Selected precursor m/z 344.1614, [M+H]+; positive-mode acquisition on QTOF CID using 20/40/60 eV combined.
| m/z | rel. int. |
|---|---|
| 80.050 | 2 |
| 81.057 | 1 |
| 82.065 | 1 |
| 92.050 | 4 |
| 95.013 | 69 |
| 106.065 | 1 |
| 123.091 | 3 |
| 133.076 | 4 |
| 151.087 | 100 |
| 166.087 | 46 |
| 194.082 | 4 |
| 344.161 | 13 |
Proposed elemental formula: C18H21N3O4
Identity: N-(3-methyl-1-{6-methyl-1H,2H,3H-pyrido[2,3-b][1,4]oxazin-1-yl}-1-oxobutan-2-yl)furan-2-carboxamide
Annotation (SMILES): Cc1ccc2c(n1)OCCN2C(=O)C(NC(=O)c1ccco1)C(C)C
